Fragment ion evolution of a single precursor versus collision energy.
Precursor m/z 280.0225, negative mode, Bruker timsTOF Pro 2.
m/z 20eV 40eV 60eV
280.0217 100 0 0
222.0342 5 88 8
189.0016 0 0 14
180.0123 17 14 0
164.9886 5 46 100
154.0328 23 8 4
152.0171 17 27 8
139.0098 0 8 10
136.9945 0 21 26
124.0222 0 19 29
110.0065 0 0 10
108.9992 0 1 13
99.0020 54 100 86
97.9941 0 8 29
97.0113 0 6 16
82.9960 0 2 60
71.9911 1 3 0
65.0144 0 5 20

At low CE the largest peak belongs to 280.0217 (C11H10N3O2S2-); by high CE, 164.9886 (C7H3NO2S-) is largest.
Ion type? [M-H]-
Which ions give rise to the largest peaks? 180.0123 C8H6NO2S-; 164.9886 C7H3NO2S-; 154.0328 C7H8NOS-; 152.0171 C7H6NOS-; 139.0098 C6H5NOS-; 136.9945 C6H3NOS-; 124.0222 C6H6NS-; 108.9992 C5H3NS-
Neutral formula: C11H11N3O2S2
Assigned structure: CN(CC(=O)Nc1nccs1)C(=O)c1ccsc1
